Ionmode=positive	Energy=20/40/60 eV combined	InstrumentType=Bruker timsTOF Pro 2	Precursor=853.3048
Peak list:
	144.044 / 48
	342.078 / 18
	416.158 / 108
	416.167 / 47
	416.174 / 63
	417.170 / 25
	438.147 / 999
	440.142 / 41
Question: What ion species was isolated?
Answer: [2M+Na]+
Question: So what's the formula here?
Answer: C21H25N3O4S
Question: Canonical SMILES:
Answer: O=C(c1cc2ccccc2[nH]1)N1CCN(C(=O)C2CC23CCS(=O)(=O)CC3)CC1
